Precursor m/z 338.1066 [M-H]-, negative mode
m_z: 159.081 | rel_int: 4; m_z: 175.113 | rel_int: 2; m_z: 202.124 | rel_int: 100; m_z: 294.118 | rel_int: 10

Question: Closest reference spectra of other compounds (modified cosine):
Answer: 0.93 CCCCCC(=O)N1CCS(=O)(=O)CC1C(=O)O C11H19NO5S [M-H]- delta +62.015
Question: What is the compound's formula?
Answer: C16H21NO5S
Question: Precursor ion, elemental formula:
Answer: C16H20NO5S-
Question: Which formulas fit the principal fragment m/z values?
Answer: 294.118 C15H20NO3S-; 202.124 C13H16NO-; 159.081 C11H11O-
Question: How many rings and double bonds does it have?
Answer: 7
Question: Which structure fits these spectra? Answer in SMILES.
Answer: Cc1cc(C)cc(CCC(=O)N2CCS(=O)(=O)CC2C(=O)O)c1
Question: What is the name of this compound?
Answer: 4-[3-(3,5-dimethylphenyl)propanoyl]-1,1-dioxo-1lambda6-thiomorpholine-3-carboxylic acid
Question: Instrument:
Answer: Bruker timsTOF Pro 2
Question: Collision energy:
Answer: stepped 20/40/60 eV
Question: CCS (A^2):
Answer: 181.4
